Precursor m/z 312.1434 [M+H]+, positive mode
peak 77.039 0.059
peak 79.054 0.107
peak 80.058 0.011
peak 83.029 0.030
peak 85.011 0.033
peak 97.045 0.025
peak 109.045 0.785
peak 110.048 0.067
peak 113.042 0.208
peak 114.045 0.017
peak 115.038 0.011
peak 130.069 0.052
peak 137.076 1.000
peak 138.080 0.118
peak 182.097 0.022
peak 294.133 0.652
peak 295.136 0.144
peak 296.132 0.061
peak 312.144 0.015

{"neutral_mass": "311.1355", "formula": "C16H22FNO2S", "smiles": "C1(O)(CNC(=O)C(C)(C)c2cccc(F)c2)CCSCC1", "name": "2-(3-fluorophenyl)-N-[(4-hydroxythian-4-yl)methyl]-2-methylpropanamide", "instrument": "Bruker timsTOF Pro 2", "collision_energy": "20/40/60 eV combined", "ccs": "173.0"}
